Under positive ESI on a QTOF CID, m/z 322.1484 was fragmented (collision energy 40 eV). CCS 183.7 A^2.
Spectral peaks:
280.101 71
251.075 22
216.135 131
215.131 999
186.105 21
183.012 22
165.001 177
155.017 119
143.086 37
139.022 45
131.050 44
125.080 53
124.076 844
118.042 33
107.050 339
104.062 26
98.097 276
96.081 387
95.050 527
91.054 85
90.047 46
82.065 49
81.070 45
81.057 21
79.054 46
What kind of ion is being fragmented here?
[M+H]+
Based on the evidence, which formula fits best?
C17H23NO3S
Which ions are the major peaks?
215.131 C14H17NO+, 124.076 C7H10NO+, 107.050 C7H7O+, 96.081 C6H10N+, 95.050 C6H7O+
What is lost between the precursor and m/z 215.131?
C3H7O2S
Motif-indicating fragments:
91.054 = benzyl/tropylium
Which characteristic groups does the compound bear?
amide, sulfone, benzene ring
Proposed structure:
S(=O)(=O)(c1ccc(CC(=O)N2CCC(=C)CC2)cc1)C(C)C
